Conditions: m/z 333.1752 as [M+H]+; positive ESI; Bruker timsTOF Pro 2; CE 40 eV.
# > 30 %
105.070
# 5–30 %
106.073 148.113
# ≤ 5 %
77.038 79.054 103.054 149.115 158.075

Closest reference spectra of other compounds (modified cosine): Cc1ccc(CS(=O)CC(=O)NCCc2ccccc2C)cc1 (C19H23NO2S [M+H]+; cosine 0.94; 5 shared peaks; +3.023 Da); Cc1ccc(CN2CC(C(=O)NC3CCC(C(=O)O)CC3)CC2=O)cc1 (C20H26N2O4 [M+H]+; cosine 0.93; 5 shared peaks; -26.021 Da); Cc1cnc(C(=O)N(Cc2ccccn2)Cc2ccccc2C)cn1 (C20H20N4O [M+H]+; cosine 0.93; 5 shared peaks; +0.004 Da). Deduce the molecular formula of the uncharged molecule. C17H24N4OS. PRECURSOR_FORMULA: C17H25N4OS+. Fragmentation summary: 148.113 C10H14N+, 105.070 C8H9+. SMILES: c1(CN(C)CC(=O)Nc2nnc(CC(C)C)s2)cccc(C)c1. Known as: 2-{methyl[(3-methylphenyl)methyl]amino}-N-[5-(2-methylpropyl)-1,3,4-thiadiazol-2-yl]acetamide.
